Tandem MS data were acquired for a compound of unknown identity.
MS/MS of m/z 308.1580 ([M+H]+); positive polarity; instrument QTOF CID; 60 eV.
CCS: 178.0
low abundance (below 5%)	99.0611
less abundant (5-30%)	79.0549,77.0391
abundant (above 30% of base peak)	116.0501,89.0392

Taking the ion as [M+H]+, the neutral mass is 308.1580 - 1.0073 = 307.1507 Da.
A 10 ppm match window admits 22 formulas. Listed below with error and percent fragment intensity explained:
C13H20F3N3O2 -0.1 ppm, 100%
C18H23ClFN +1.4 ppm, 100%
C16H19F2N3O +3.6 ppm, 100%
C16H22FN3S -3.7 ppm, 100%
C19H18FN3 +7.3 ppm, 100%
C16H19F2N3O and C19H18FN3 explain the fragments about equally well. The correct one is C16H19F2N3O (+3.6 ppm, RDBE 8).
Fragment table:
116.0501 C5H7FNO+, loss of C11H13FN2
99.0611 C6H8F+, loss of C10H12FN3O
77.0391 C6H5+, loss of C10H15F2N3O; phenyl
Note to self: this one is CN(Cc1ccc(C#N)cc1)C(=O)NC1CCC(F)(F)CC1, C16H19F2N3O.
